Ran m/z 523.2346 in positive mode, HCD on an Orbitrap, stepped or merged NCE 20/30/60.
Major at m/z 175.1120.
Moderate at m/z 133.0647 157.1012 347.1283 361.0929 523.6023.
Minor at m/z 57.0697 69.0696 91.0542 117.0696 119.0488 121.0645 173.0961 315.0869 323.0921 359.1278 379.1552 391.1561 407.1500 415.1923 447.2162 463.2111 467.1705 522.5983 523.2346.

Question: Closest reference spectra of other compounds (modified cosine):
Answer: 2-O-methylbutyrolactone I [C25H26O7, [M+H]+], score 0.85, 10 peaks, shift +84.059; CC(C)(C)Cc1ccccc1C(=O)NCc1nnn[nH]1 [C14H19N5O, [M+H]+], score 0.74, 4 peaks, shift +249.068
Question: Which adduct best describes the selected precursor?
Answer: [M+H]+
Question: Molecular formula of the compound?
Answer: C30H34O8
Question: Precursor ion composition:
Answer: C30H35O8+
Question: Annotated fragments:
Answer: 175.1120 C12H15O+; 157.1012 C12H13+; 133.0647 C9H9O+
Question: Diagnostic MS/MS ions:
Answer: 69.0696 = prenyl cation
Question: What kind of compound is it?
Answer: Benzenoids > Phenols > Benzenediols
Question: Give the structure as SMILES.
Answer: COC(=O)C1(Cc2ccc(O)c(CC=C(C)C)c2)OC(=O)C(OC)=C1c1cc(O)c(O)c(CC=C(C)C)c1
